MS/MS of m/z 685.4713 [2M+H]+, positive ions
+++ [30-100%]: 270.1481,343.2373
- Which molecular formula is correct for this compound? C21H30N2O2
- Major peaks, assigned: 343.2373 C21H31N2O2+, 270.1481 C17H20NO2+
- Functional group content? amide, benzene ring
- Structure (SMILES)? CCC(C)NC(=O)c1cccc(CNC(=O)CC2CC3CCC2C3)c1
- Instrument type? Bruker timsTOF Pro 2
- Collision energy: 40 eV
- Collision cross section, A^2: 272.6
